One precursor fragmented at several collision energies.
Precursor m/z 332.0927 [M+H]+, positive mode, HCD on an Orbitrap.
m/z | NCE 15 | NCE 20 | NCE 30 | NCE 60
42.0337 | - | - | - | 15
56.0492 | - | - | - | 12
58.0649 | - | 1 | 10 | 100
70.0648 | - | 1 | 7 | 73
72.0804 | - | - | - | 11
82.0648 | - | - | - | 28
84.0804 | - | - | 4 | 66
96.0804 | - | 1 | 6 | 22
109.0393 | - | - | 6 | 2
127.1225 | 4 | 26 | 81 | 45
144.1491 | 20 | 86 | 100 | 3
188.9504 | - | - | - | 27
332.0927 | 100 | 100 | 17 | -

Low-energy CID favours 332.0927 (C14H20Cl2N3O2+), whereas high-energy CID favours 58.0649 (C3H8N+).
Peak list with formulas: 188.9504 C7H3Cl2O2+, 144.1491 C7H18N3+, 127.1225 C7H15N2+, 96.0804 C6H10N+, 84.0804 C5H10N+, 82.0648 C5H8N+, 72.0804 C4H10N+, 70.0648 C4H8N+
Identify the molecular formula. C14H19Cl2N3O2
Resolved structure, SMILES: CN1CCN(C)C(CNC(=O)c2c(O)cc(Cl)cc2Cl)C1
